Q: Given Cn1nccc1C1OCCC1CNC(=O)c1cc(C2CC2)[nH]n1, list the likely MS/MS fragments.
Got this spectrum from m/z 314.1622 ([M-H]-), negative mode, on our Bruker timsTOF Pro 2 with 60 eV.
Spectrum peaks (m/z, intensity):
{"peakList": [[64.007,0.07,"C3N2-"],[65.015,0.40,"C3HN2-"],[66.035,0.13,"C4H4N-"],[107.061,1.00,"C6H7N2-"],[121.076,0.03,"C7H9N2-"],[132.059,0.02],[150.064,0.02,"C7H8N3O-"]]}
CCS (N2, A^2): 181.3
